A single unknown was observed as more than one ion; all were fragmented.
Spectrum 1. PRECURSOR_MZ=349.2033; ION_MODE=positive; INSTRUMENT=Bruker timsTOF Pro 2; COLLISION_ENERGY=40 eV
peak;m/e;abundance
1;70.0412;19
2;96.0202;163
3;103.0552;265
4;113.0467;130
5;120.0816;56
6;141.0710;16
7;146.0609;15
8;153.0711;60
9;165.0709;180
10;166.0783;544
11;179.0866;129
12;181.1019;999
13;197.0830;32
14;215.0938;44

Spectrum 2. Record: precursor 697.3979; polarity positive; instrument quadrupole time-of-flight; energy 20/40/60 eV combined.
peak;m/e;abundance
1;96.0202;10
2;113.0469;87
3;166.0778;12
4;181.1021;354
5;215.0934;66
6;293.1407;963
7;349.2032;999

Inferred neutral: 348.1960 from 349.2033 as [M+H]+; 348.1953 from 697.3979 as [2M+H]+
formula	C21H24N4O
fragments	from the [2M+H]+ precursor, 349.2032 C21H25N4O+, 293.1407 C17H17N4O+, 215.0934 C11H11N4O+, 181.1021 C14H13+, 113.0469 C3H5N4O+
smiles	CC(C)(C)n1cnc(C(=O)NCC(c2ccccc2)c2ccccc2)n1
